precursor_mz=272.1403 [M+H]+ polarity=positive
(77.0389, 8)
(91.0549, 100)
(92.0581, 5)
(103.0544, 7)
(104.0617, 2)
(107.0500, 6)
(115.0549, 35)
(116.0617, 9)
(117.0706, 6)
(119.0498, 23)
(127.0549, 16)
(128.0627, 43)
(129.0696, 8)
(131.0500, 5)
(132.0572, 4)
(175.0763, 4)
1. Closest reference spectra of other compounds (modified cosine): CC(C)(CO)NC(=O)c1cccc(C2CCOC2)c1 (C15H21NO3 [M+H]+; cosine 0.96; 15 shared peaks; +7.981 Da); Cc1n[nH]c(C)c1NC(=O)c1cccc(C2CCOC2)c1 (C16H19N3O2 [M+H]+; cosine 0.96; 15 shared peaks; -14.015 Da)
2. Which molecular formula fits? C15H17N3O2
3. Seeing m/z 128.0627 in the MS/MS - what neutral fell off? C5H10N3O2
4. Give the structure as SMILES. Cn1cc(NC(=O)c2cccc(C3CCOC3)c2)cn1
5. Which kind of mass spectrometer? Bruker timsTOF Pro 2
6. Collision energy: 60 eV
